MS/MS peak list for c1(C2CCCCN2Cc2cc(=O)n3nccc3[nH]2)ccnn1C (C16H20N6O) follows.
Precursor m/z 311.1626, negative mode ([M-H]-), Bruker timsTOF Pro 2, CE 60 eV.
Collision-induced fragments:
147.044|1.00
118.030|0.45
105.034|0.07
159.031|0.06 C7H3N4O-
201.079|0.05 C10H9N4O-
229.109|0.05 C12H13N4O-
133.028|0.04
108.021|0.02
92.051|0.02 C6H6N-
